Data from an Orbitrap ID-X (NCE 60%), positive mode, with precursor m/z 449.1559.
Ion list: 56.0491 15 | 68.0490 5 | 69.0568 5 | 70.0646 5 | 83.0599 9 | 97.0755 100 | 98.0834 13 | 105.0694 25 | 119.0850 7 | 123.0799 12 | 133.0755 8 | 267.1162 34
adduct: [M+H]+
neutral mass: 448.1493
candidate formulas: C17H21ClN10O3 (-0.1 ppm), C20H22F2N6O2S (-1.5 ppm), C11H24F3N10O2PS (-1.8 ppm), C28H18F2N4 (-3.0 ppm), C17H23ClF6N4O (+4.8 ppm); 133 CHNOPSFCl formulas within 5 ppm
formula: C20H22F2N6O2S
fragments: 267.1162 C13H19N2O2S+; 105.0694 C8H9+; 98.0834 C5H10N2+; 97.0755 C5H9N2+; 83.0599 C4H7N2+; 70.0646 C4H8N+; 69.0568 C4H7N+; 56.0491 C3H6N+
smiles: c1(CN2CCN(S(=O)(=O)c3ccc(C)cc3C)CC2)nnnn1-c1ccc(F)c(F)c1
